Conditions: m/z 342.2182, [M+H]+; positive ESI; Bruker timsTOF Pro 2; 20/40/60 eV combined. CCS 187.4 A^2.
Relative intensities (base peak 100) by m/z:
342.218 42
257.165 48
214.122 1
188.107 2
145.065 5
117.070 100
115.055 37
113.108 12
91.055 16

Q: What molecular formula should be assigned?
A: C20H27N3O2
Q: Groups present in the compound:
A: amide, tertiary amine, benzene ring, piperazine
Q: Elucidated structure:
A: CC(C(=O)NC1CC1)N1CCN(C(=O)C2(c3ccccc3)CC2)CC1
